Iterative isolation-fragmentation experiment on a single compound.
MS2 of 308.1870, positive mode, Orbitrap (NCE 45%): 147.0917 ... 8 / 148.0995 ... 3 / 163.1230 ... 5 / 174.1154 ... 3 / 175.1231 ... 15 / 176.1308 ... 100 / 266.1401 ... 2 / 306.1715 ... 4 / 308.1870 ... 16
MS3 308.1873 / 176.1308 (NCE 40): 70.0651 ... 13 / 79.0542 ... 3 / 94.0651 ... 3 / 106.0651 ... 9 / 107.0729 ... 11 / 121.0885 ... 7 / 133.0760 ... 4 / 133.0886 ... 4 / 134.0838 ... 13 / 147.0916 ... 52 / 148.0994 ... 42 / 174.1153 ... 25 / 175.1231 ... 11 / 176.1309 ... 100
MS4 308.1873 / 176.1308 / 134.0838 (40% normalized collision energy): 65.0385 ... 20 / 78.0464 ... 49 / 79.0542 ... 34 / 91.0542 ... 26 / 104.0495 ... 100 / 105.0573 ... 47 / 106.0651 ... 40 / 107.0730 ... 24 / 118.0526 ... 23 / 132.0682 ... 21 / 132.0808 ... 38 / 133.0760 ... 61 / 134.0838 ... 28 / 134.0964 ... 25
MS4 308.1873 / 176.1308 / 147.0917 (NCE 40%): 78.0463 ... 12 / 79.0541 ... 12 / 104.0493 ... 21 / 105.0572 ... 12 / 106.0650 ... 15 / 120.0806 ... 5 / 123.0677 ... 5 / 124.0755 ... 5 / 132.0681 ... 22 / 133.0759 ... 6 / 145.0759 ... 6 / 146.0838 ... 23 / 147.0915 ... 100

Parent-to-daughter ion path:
C18H22N5+, minus C7H6N3 gives C11H16N2+, minus C3H6 gives C8H10N2+
C18H22N5+, minus C7H6N3 gives C11H16N2+, minus C2H5 gives C9H11N2+
Q: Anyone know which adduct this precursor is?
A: [M+H]+
Q: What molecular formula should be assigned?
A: C18H21N5
Q: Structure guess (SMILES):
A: C1CCCN1c1cc(CNc2ccc(C)c(C#N)n2)cc(C)n1
